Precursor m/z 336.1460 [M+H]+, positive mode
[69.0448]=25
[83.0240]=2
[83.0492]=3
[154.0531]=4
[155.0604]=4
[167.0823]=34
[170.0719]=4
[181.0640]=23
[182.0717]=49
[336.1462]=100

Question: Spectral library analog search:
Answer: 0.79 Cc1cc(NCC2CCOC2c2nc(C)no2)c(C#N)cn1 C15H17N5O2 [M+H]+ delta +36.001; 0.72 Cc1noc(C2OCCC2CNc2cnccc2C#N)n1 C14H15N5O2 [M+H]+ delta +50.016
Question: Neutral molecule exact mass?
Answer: 335.1382
Question: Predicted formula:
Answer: C18H17N5O2
Question: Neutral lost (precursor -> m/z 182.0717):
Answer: C7H10N2O2
Question: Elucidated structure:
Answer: Cc1noc(C2OCCC2CNc2c(C#N)cnc3ccccc23)n1
Question: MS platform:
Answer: Bruker timsTOF Pro 2
Question: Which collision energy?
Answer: 20/40/60 eV combined
Question: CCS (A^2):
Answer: 176.7
